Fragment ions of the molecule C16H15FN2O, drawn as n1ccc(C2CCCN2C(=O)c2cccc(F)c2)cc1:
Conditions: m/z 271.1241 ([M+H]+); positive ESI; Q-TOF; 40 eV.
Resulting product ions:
below 5%:
271.124 [C16H16FN2O+]
5-30%:
94.066 [C6H8N+]; 147.092 [C9H11N2+]; 148.100 [C9H12N2+]; 243.094 [C14H12FN2O+]
above 30% of base peak:
80.050 [C5H6N+]; 95.030 [C6H4F+]; 123.025 [C7H4FO+]
Collision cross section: 167.0
